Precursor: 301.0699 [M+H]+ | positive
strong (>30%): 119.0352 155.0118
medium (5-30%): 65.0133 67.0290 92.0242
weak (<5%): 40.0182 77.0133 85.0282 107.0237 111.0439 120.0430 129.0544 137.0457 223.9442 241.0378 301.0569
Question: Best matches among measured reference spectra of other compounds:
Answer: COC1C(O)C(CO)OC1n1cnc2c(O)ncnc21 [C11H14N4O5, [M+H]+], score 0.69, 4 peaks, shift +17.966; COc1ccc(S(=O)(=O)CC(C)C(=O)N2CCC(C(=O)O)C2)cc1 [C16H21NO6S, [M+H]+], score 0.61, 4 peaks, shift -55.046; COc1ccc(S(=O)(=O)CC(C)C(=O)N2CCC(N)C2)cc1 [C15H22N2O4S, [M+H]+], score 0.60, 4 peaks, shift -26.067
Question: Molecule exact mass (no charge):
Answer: 300.0625
Question: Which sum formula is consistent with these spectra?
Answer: C11H13ClN4O4
Question: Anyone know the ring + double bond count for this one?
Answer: 7
Question: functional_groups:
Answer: alcohol, imidazole, pyrimidine, aryl chloride
Question: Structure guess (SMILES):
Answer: CC1(O)C(O)C(CO)OC1n1cnc2c(Cl)ncnc21
Question: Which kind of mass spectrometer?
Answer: Orbitrap ID-X, MSn scans merged into one pseudo-MS2
Question: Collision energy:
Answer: merged NCE 20/30/40/60
